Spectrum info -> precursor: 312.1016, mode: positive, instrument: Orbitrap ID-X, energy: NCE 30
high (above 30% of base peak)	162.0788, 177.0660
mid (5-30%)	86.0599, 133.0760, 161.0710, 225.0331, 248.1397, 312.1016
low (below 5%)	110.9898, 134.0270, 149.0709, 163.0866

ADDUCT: [M+H]+
NEUTRAL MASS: 311.0940
PRECURSOR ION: C13H18N3O4S+
FRAGMENTS: 225.0331 C9H9N2O3S+; 162.0788 C9H10N2O+; 133.0760 C8H9N2+
NEUTRAL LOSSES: C4H9NO (morpholine) to 225.0331
FORMULA: C13H17N3O4S
RDBE: 7
GROUPS: sulfonamide, morpholine, furan, pyrazole
SMILES: Cc1[nH]nc(-c2ccc(S(=O)(=O)N3CCOCC3)o2)c1C
NAME: 4-{[5-(3,4-DIMETHYL-1H-PYRAZOL-5-YL)FURAN-2-YL]SULFONYL}MORPHOLINE
